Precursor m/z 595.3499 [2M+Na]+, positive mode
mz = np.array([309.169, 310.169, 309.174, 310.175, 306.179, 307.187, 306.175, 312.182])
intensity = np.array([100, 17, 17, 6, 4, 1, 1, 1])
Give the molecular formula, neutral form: C16H22N4O. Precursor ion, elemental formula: C32H44N8NaO2+. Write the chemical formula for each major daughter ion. 309.169 C16H22N4NaO+. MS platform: Bruker timsTOF Pro 2. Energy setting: 40 eV. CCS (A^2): 241.9.
